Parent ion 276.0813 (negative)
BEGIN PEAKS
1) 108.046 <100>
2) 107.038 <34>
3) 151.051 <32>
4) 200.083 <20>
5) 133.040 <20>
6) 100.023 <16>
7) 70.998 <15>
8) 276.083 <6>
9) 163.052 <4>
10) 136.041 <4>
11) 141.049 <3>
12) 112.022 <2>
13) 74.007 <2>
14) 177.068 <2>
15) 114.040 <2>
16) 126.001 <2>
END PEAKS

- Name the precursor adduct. [M-H]-
- Enter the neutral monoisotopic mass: 277.0885
- Which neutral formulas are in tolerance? C13H15N3O2S (+0.3 ppm), C21H11N (-2.1 ppm), C10H13F2N3O4 (+4.2 ppm), C13H12FN3O3 (+8.3 ppm), C11H14F3N3S (+9.1 ppm); 31 CHNOPSFCl formulas within 10 ppm
- Candidate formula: C13H15N3O2S
- Write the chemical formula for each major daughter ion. 163.052 C8H7N2O2-; 151.051 C7H7N2O2-; 136.041 C7H6NO2-; 133.040 C7H5N2O-; 108.046 C6H6NO-; 107.038 C6H5NO-; 100.023 C4H6NS-
- Suggested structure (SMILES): Cc1nc(C)c(CNC(=O)c2cncc(C)c2O)s1
- Which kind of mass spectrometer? Bruker timsTOF Pro 2
- CE: 40 eV
- Collision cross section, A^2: 168.5
